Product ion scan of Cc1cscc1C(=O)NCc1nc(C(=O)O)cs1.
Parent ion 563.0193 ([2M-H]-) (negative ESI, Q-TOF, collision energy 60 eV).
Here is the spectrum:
(112.0092 : 10) / (122.0061 : 5) C6H4NS- / (124.0094 : 18) /
(133.0411 : 4) / (162.0253 : 7) / (164.0175 : 100) /
(195.9900 : 53) / (203.0289 : 36) / (220.9846 : 13) C9H5N2OS2- /
(237.0170 : 41) C10H9N2OS2-
